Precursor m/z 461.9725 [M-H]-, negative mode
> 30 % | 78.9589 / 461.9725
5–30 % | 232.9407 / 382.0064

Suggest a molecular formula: C15H9ClF6NO5P. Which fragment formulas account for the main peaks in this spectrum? 382.0064 C14H7F6NO3P-, 232.9407 C7H3ClO5P-, 78.9589 O3P-. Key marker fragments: 78.9589 = metaphosphate. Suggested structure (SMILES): O=C(Nc1cc(C(F)(F)F)cc(C(F)(F)F)c1)c1cc(Cl)ccc1OP(=O)(O)O. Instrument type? Orbitrap ID-X. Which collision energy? 20% (normalized).
